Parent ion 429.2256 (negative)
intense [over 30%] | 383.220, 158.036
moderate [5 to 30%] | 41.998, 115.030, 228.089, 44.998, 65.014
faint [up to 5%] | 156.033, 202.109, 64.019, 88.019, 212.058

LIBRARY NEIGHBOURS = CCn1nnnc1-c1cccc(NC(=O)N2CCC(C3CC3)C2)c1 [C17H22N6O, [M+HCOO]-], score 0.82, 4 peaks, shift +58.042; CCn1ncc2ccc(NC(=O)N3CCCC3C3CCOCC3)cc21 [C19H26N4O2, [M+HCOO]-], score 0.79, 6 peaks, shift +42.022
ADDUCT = [M+HCOO]-
FORMULA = C20H28N6O2
GROUPS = urea, benzene ring, pyrrolidine
SMILES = CN(C)c1ncn(-c2cccc(NC(=O)N3CCC(C4CCOCC4)C3)c2)n1
INSTRUMENT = Orbitrap ID-X, MSn scans merged into one pseudo-MS2
COLLISION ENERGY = NCE 15/20/40/60 merged
